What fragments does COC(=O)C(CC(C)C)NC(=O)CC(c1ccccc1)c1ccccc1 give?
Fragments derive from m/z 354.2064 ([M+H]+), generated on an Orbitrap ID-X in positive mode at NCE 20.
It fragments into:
86.0963 <0.57>; 146.1176 <1.00>; 167.0856 <0.35>; 294.1854 <0.08>
